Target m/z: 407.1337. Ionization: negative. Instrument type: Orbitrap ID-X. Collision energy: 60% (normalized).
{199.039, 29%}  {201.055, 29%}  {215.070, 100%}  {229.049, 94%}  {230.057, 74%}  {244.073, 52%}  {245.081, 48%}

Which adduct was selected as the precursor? [M-H]-. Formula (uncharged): C20H24O9. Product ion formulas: 245.081 C14H13O4-, 244.073 C14H12O4-, 230.057 C13H10O4-, 229.049 C13H9O4-, 215.070 C13H11O3-, 201.055 C12H9O3-, 199.039 C12H7O3-. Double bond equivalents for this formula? 9. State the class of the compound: Organic oxygen compounds / Organooxygen compounds. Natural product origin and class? Polyketides > Naphthalenes. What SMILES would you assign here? c1(O)c(C(C)=O)c(C)cc2cc(OC3OC(CO)C(O)C(O)C3O)cc(OC)c12. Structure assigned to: Tinnevellin glucoside. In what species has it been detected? Senna alexandrina.
